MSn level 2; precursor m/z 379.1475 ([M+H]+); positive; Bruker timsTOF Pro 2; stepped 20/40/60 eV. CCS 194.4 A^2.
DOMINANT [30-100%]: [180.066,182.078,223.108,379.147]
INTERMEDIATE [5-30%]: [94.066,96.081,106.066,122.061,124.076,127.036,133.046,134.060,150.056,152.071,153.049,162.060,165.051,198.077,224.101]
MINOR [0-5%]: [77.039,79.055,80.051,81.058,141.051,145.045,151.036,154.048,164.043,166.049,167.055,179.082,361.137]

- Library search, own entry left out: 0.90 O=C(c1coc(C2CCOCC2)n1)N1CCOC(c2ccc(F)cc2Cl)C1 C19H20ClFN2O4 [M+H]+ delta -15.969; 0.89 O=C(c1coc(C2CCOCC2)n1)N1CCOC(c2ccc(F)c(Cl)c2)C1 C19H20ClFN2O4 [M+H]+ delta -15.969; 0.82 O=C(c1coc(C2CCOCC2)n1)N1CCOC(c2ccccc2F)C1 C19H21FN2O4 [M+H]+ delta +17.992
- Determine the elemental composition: C19H20F2N2O4
- Ion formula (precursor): C19H21F2N2O4+
- Anyone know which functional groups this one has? amide; benzene ring; morpholine; aryl fluoride
- Annotation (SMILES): O=C(c1coc(C2CCOCC2)n1)N1CCOC(c2ccc(F)c(F)c2)C1
